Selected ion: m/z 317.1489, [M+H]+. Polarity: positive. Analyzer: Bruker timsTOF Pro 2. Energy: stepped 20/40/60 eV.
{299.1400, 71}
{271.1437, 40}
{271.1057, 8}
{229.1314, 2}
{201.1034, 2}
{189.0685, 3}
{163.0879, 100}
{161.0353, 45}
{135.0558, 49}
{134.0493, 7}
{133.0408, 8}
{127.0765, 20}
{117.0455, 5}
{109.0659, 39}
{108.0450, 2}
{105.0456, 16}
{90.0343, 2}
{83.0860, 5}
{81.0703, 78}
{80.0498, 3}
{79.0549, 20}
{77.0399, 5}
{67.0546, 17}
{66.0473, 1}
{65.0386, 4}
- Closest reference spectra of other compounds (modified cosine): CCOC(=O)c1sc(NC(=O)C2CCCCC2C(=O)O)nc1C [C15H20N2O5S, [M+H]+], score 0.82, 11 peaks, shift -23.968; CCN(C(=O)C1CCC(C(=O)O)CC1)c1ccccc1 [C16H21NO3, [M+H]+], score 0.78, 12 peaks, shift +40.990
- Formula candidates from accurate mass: C17H20N2O4 (-2.2 ppm), C11H25ClN2O6 (+4.8 ppm), C16H25ClO4 (-8.0 ppm); 44 CHNOPSFCl formulas within 10 ppm
- Chemical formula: C17H20N2O4
- Determine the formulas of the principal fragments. 299.1400 C17H19N2O3+; 163.0879 C9H11N2O+; 161.0353 C8H5N2O2+; 135.0558 C7H7N2O+; 81.0703 C6H9+
- Library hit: 1-{[(5-cyano-2-ethoxyphenyl)carbamoyl]methyl}cyclopentane-1-carboxylic acid
- In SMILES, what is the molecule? C(C(=O)Nc1cc(C#N)ccc1OCC)C1(C(=O)O)CCCC1
